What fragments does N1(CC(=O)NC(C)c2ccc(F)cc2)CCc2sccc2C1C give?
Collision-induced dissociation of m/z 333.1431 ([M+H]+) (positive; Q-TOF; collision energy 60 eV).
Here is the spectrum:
77.039[23.4] <C6H5+> / 97.011[8.2] <C5H5S+> / 102.046[2.2] <C8H6+> / 103.055[100.0] <C8H7+> / 123.061[78.4] <C8H8F+> / 137.043[4.6]
Ion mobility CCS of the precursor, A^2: 182.4
